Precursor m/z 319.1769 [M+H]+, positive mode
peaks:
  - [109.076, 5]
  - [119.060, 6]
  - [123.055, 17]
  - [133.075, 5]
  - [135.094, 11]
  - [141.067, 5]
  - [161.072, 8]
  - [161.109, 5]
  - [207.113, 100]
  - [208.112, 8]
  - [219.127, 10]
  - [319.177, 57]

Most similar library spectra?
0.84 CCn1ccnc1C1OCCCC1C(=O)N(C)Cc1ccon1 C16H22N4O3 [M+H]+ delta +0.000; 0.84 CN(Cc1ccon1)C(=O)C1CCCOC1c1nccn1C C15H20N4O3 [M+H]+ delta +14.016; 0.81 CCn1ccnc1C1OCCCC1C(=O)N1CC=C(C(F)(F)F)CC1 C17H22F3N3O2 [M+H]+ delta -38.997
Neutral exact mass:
318.1692
Possible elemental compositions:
C8H24ClFN8O2 (+0.5 ppm), C16H22N4O3 (+1.4 ppm), C14H24F2N4S (+2.0 ppm), C16H30O2S2 (+2.8 ppm); 24 CHNOPSFCl formulas within 10 ppm
What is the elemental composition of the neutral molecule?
C16H22N4O3
What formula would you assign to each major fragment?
219.127 C11H15N4O+, 207.113 C11H15N2O2+, 161.072 C9H9N2O+, 135.094 C8H11N2+, 123.055 C6H7N2O+
Molecular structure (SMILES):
Cn1cc(C2OCCCC2C(=O)N2CC(=O)N(C3CC3)C2)cn1
Which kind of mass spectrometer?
Bruker timsTOF Pro 2
CE:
stepped 20/40/60 eV
CCS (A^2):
167.1
